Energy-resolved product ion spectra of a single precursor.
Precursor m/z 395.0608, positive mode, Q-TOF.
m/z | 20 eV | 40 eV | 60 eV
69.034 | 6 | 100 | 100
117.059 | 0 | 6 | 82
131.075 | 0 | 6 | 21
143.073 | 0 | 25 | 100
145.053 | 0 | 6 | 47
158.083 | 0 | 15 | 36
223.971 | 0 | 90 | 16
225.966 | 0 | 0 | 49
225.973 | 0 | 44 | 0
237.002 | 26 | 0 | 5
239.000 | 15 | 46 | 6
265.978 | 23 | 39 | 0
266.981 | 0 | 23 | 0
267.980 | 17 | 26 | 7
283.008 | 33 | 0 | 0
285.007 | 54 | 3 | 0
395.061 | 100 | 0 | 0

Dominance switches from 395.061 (C17H20BrN2O4+) to 143.073 (C10H9N+) across the collision energy range.
1. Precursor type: [M+H]+
2. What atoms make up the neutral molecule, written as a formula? C17H19BrN2O4
3. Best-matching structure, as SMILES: [nH]1cc(CC(NC(=O)CC2CCOC2)C(=O)O)c2cc(Br)ccc12
4. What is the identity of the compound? 3-(5-bromo-1H-indol-3-yl)-2-[2-(oxolan-3-yl)acetamido]propanoic acid
